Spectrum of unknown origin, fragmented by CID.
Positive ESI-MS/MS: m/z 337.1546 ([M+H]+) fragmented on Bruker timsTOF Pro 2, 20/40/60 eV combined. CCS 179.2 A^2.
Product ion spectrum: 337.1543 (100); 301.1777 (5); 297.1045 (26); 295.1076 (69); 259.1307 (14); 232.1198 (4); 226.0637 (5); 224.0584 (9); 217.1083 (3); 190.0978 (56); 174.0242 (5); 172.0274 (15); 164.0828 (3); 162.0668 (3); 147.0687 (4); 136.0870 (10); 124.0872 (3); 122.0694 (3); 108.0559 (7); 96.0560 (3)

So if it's [M+H]+, the molecule itself is 337.1546 - 1.0073 = 336.1473 Da.
Entry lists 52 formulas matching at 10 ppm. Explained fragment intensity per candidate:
C15H21ClN6O +2.3 ppm, 84%
C14H21N6O2P +2.9 ppm, 82%
C13H17FN8O2 +4.4 ppm, 80%
While C15H21ClN6O and C14H21N6O2P explain an equal share of the peaks, the assignment goes to C15H21ClN6O (+2.3 ppm, RDBE 8).
Taking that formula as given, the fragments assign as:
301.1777 C15H21N6O+, loss of hydrogen chloride (ClH)
295.1076 C12H16ClN6O+, loss of propene (C3H6)
259.1307 C12H15N6O+, loss of C3H7Cl
224.0584 C10H11ClN3O+, loss of C5H11N3
190.0978 C10H12N3O+, loss of C5H10ClN3
172.0274 C6H7ClN3O+, loss of C9H15N3
136.0870 C7H10N3+, loss of C8H12ClN3O
124.0872 C6H10N3+, loss of C9H12ClN3O
108.0559 C5H6N3+, loss of C10H16ClN3O
Likely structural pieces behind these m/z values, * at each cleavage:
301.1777 *c1c(N2CCC(c3nncn3C(C)C)CC2)cnn(C)c1=O
295.1076 *n1cnnc1C1CCN(c2cnn(C)c(=O)c2Cl)CC1
259.1307 *c1c(N2CCC(c3nncn3*)CC2)cnn(C)c1=O
224.0584 *C1CCN(c2cnn(C)c(=O)c2Cl)CC1
Candidate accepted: CC(C)n1cnnc1C1CCN(c2cnn(C)c(=O)c2Cl)CC1, C15H21ClN6O.
